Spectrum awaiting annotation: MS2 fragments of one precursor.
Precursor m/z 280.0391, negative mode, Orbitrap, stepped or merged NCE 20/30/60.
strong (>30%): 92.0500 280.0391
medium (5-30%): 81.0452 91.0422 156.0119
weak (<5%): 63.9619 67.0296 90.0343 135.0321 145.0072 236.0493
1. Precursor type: [M-H]-
2. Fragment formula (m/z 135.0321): C7H5NO2-
3. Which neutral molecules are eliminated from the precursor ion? CO2 (carbon dioxide) to 236.0493
4. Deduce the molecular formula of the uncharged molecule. C11H11N3O4S
5. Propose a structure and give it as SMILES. Cn1ccc(S(=O)(=O)Nc2cccc(C(=O)O)c2)n1
